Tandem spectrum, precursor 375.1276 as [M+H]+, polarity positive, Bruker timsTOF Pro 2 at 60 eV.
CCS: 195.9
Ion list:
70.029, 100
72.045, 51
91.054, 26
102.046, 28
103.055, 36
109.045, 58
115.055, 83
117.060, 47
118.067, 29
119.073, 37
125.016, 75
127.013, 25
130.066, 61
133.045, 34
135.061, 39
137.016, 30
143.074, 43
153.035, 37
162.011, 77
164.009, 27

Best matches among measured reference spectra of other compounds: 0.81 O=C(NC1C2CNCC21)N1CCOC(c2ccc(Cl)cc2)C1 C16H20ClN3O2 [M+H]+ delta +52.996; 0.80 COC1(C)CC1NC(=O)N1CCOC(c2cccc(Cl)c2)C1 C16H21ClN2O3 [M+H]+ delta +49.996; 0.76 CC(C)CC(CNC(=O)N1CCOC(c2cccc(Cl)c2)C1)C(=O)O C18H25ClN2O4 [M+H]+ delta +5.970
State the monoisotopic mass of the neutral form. 374.1197
Candidate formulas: C20H20ClFN2O2 (+1.6 ppm), C18H19FN4O2S (-2.5 ppm), C12H21F3N4O4S (-8.7 ppm), C17H21ClF6 (-8.8 ppm), C9H24ClN8O2PS (+9.1 ppm); 118 CHNOPSFCl formulas within 10 ppm
Proposed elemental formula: C20H20ClFN2O2
Indicative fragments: 109.045 = fluorobenzyl, 91.054 = benzyl/tropylium
Give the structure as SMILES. C1C(c2ccc(Cl)cc2)OCCN1C(=O)NC1CC1c1cccc(F)c1
